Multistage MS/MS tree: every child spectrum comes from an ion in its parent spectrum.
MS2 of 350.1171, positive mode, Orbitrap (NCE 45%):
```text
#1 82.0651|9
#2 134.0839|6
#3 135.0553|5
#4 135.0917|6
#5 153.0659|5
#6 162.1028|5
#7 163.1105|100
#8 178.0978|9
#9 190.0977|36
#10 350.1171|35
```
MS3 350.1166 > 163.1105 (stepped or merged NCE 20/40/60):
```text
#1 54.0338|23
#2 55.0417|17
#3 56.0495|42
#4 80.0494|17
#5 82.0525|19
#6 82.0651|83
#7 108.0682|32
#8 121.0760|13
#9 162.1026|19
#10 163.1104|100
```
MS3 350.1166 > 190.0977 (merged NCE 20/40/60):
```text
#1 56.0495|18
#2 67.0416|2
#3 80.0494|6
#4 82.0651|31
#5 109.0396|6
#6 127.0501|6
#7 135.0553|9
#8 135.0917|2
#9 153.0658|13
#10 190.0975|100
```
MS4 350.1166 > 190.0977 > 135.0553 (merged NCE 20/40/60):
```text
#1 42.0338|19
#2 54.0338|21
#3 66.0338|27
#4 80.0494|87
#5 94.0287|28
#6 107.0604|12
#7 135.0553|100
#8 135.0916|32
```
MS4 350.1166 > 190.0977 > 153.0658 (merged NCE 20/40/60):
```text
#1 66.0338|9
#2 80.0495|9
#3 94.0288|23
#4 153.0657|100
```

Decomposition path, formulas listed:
C16H20N3O4S+ -(C7H7O4S)-> C9H13N3+
C16H20N3O4S+ -(C6H8O3S)-> C10H12N3O+ -(C3H5N)-> C7H7N2O+
1. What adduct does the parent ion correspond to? [M+H]+
2. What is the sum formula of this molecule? C16H19N3O4S
3. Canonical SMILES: Cc1[nH]c(C2CCN(S(=O)(=O)c3ccccc3)CC2)nc1C(=O)O
